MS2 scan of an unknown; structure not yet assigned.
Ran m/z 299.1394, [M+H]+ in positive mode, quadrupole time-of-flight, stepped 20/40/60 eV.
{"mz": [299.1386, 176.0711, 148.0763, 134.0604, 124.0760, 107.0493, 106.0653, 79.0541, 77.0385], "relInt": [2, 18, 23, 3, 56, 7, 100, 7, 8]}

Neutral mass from [M+H]+: 299.1394 - 1.0073 = 298.1321 Da.
Of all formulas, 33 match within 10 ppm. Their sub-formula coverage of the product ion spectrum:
C10H18N8OS -1.0 ppm, 92%
C17H18N2O3 +1.3 ppm, 100%
C14H19FN2O4 -2.6 ppm, 100%
C11H19N6O2P +4.7 ppm, 100%
C10H15FN8O2 +6.5 ppm, 100%
Result: C17H18N2O3 (+1.3 ppm, RDBE 10). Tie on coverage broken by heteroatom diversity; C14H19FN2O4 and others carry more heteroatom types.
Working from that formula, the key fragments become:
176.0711 C10H10NO2+, loss of C7H9NO
148.0763 C9H10NO+, loss of C8H9NO2
124.0760 C7H10NO+, loss of C10H9NO2
107.0493 C7H7O+, loss of C10H12N2O2
106.0653 C7H8N+, loss of C10H11NO3
79.0541 C6H7+, loss of C11H12N2O3
77.0385 C6H5+, loss of C11H14N2O3; phenyl
Substructure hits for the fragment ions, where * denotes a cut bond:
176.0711 *C(=O)Cc1ccc(NC(C)=O)cc1
148.0763 *Cc1ccc(NC(C)=O)cc1
124.0760 *Nc1ccc(C)cc1O
107.0493 *c1ccc(C)cc1O
Here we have 2-(4-acetamidophenyl)-N-(2-hydroxy-4-methylphenyl)acetamide, C17H18N2O3, whose SMILES is CC(=O)Nc1ccc(CC(=O)Nc2ccc(C)cc2O)cc1.
